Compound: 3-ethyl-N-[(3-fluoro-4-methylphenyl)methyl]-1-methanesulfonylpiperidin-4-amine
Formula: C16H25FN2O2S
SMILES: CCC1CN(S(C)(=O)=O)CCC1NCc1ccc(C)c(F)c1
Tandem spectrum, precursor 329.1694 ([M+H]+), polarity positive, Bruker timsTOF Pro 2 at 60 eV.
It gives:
m/z,norm. int.
123.061,100.0
103.055,35.7
77.039,30.3
97.046,7.4
112.113,6.3
102.047,3.1
82.065,2.9
121.046,2.8
101.039,2.0
Ion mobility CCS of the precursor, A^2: 174.2
